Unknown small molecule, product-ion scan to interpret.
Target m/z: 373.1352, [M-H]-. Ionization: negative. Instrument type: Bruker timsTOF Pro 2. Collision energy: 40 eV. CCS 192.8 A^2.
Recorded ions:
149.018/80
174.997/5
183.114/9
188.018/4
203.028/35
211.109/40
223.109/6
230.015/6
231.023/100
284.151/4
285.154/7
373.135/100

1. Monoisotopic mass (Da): 374.1413
2. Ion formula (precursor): C18H21N4O3S-
3. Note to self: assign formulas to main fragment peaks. 231.023 C11H7N2O2S-; 230.015 C11H6N2O2S-; 223.109 C11H15N2O3-; 211.109 C10H15N2O3-; 203.028 C10H7N2OS-; 183.114 C9H15N2O2-; 174.997 C8H3N2OS-; 149.018 C7H5N2S-
4. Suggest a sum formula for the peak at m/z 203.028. C10H7N2OS-
5. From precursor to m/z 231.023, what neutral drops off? C7H14N2O
6. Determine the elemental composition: C18H22N4O3S
7. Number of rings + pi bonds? 10
8. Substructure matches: amide, lactam, tertiary amine, benzene ring, morpholine, thiazole
9. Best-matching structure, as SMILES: O=C(Nc1ccc2scnc2c1)C1CC(=O)N(CCN2CCOCC2)C1
10. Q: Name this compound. N-(1,3-benzothiazol-5-yl)-1-[2-(morpholin-4-yl)ethyl]-5-oxopyrrolidine-3-carboxamide
